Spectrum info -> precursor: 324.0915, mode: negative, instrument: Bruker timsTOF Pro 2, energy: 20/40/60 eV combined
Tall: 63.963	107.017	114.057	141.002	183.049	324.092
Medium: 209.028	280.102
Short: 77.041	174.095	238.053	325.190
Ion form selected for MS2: [M-H]-. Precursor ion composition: C15H18NO5S-. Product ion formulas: 280.102 C14H18NO3S-; 209.028 C10H9O3S-; 183.049 C9H11O2S-; 141.002 C6H5O2S-; 114.057 C5H8NO2-; 107.017 C3H7O2S-; 63.963 O2S-. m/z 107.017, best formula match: C3H7O2S-. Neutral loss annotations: CO2 (carbon dioxide) to 280.102. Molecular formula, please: C15H19NO5S. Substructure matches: carboxylic acid, amide, sulfone, benzene ring, pyrrolidine. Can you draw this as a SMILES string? CCCS(=O)(=O)c1ccccc1C(=O)N1CCC(C(=O)O)C1. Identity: 1-[2-(propane-1-sulfonyl)benzoyl]pyrrolidine-3-carboxylic acid.
